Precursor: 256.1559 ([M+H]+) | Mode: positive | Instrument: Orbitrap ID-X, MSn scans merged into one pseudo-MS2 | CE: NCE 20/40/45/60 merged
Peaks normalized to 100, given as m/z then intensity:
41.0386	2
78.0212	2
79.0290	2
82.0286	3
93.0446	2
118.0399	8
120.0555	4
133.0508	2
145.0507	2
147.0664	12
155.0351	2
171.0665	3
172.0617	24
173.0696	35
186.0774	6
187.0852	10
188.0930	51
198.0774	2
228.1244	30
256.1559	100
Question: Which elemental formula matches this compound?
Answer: C14H17N5
Question: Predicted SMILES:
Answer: Cc1nn(C)c2nc(NCC3CCC3)c(C#N)cc12
